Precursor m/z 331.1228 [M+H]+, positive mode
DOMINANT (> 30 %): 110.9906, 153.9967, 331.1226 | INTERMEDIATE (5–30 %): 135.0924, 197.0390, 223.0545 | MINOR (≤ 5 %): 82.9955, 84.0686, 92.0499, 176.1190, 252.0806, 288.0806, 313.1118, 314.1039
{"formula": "C16H18N4O2S", "neutral_losses": "H2O (water) to 313.1118", "smiles": "c1ccc(CN2CCN(C(=O)c3ccc(C(N)=O)s3)CC2)nc1", "instrument": "Bruker timsTOF Pro 2", "collision_energy": "20/40/60 eV combined", "ccs": "180.2"}
